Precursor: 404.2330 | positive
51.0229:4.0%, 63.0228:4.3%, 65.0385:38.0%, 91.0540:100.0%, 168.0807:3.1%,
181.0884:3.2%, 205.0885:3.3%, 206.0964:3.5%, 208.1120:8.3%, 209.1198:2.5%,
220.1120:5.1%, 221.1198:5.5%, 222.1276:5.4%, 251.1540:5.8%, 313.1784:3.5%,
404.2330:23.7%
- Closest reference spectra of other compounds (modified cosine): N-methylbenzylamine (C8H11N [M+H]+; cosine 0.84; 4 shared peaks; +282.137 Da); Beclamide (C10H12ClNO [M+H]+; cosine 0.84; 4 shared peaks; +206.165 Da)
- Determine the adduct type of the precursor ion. [M+H]+
- Determine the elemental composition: C25H29N3O2
- Assigned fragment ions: 251.1540 C17H19N2+, 221.1198 C16H15N+, 208.1120 C15H14N+, 91.0540 C7H7+, 65.0385 C5H5+
- Annotation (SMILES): CN1CC(CNC(=O)OCc2ccccc2)CC2c3cccc4c3c(cn4C)CC21
- Which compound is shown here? metergoline
- MS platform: Orbitrap ID-X, MSn scans merged into one pseudo-MS2
- Collision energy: merged NCE 20/40/45/60
